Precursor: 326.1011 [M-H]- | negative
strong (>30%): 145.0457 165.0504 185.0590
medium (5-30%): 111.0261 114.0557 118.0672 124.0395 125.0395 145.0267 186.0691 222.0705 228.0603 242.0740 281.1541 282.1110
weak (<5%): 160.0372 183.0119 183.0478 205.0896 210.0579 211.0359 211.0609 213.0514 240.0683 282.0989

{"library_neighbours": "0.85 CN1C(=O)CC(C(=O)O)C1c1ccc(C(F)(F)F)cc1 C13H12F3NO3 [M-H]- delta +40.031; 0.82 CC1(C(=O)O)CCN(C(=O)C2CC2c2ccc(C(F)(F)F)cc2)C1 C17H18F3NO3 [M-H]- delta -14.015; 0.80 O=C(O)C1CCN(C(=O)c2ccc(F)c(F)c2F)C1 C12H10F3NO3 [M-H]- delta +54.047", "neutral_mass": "327.1082", "formula": "C16H16F3NO3", "groups": "carboxylic acid, amide, benzene ring, pyrrolidine, trifluoromethyl", "smiles": "O=C(O)C1CCN(C(=O)C2CC2c2ccc(C(F)(F)F)cc2)C1", "instrument": "Bruker timsTOF Pro 2", "collision_energy": "40 eV", "ccs": "186.2"}
